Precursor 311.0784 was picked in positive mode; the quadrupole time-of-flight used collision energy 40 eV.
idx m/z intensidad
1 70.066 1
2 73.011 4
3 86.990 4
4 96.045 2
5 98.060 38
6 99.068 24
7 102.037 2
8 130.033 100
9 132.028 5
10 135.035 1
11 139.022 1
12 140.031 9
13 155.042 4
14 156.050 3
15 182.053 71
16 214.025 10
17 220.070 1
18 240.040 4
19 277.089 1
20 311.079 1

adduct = [M+H]+
neutral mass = 310.0700
precursor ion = C13H13F2N4OS+
fragments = 240.040 C10H8F2N3S+; 214.025 C8H6F2N3S+; 182.053 C8H6F2N3+; 130.033 C5H8NOS+; 98.060 C5H8NO+; 86.990 C3H3OS+; 73.011 C3H5S+
formula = C13H12F2N4OS
rdbe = 9
groups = lactam, thioether, benzene ring, aryl fluoride
smiles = CN1CCC(Sc2n[nH]c(-c3cc(F)cc(F)c3)n2)C1=O
